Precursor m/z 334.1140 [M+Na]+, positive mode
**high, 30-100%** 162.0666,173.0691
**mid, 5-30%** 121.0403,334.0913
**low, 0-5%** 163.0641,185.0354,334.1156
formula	C15H16F3N3O
fragments	173.0691 C8H10N2NaO+, 121.0403 C6H5N2O+
groups	amide; aniline nitrogen; benzene ring; trifluoromethyl
smiles	c1cc(C(=O)N(C)C)[nH]c1CNc1ccc(C(F)(F)F)cc1
instrument	Bruker timsTOF Pro 2
collision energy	20 eV
ccs	168.3
